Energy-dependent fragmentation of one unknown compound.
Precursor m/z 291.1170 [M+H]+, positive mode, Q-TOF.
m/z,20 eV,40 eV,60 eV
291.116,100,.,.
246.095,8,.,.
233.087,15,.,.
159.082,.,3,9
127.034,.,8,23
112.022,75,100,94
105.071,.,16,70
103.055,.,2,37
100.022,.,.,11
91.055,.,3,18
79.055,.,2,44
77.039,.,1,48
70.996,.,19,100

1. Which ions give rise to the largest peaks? 127.034 C5H7N2S+, 112.022 C5H6NS+, 105.071 C8H9+, 103.055 C8H7+, 100.022 C4H6NS+, 91.055 C7H7+, 79.055 C6H7+, 77.039 C6H5+
2. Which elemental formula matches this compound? C15H18N2O2S
3. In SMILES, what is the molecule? Cc1nc(CNC(=O)COc2ccc(C)c(C)c2)cs1
